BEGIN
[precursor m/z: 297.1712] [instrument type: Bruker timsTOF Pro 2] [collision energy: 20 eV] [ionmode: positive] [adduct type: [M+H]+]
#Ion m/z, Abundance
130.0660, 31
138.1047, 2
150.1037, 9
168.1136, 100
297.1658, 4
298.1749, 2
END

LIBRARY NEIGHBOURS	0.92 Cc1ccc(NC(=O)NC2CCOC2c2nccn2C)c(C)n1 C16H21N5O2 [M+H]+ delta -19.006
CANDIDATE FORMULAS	C17H20N4O (+0.7 ppm), C17H28S2 (+2.3 ppm), C11H22F2N4O3 (-7.0 ppm); 20 CHNOPSFCl formulas within 10 ppm
FORMULA	C17H20N4O
SMILES	c1(C2OCCC2NCc2cccc3cc[nH]c23)nccn1C
